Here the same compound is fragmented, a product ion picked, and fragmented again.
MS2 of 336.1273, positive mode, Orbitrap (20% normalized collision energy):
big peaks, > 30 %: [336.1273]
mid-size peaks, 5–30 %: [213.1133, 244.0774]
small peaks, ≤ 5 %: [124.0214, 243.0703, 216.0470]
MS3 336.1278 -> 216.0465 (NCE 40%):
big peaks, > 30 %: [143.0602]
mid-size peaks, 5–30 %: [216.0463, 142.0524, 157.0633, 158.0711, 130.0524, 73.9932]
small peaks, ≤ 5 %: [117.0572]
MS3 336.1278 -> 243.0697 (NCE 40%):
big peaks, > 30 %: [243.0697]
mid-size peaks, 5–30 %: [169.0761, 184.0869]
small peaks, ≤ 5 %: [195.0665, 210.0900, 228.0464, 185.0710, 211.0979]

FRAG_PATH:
C18H18N5S+ -(C8H10N)-> C10H8N4S+
C18H18N5S+ -(C6H7N)-> C12H11N4S+
Precursor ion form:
[M+H]+
Molecular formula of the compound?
C18H17N5S
Which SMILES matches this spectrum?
CCn1c(SCc2cccnc2)nnc1-c1c[nH]c2ccccc12
